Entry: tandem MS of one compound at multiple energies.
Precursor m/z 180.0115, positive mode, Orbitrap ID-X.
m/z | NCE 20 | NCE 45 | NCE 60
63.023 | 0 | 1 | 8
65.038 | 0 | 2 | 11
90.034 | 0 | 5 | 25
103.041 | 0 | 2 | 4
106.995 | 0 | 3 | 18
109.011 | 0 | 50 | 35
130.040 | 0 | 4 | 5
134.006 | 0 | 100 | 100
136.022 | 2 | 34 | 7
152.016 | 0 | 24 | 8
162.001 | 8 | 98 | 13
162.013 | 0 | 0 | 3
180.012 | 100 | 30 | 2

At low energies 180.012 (C8H6NO2S+) dominates the spectrum; 134.006 (C7H4NS+) does so at high energies.
- Which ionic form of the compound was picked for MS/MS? [M+H]+
- Product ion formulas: 162.001 C8H4NOS+; 152.016 C7H6NOS+; 136.022 C7H6NS+; 134.006 C7H4NS+
- Suggest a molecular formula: C8H5NO2S
- Which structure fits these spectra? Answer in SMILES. O=C(O)c1cccc2cnsc12
